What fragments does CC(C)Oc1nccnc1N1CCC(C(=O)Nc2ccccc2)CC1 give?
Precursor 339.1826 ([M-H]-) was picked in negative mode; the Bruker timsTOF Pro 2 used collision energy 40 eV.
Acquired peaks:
92.051 <37>(C6H6N-) 109.028 <32> 110.037 <100>(C4H4N3O-) 121.040 <7>(C6H5N2O-) 134.035 <8>(C6H4N3O-) 135.019 <6> 136.052 <40>(C6H6N3O-) 152.083 <4>(C7H10N3O-)
178.098 <33>(C9H12N3O-) 204.077 <10>(C10H10N3O2-) 227.067 <4> 240.079 <8>
Ion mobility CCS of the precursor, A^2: 193.8
